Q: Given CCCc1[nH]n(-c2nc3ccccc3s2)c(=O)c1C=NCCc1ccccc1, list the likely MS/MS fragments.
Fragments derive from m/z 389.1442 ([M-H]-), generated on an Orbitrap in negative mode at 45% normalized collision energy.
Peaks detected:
>30%: 148.009; 283.065; 285.081; 297.081; 389.144 | 5-30%: 118.066; 149.017; 255.034; 298.088 | <5%: 120.020; 258.070
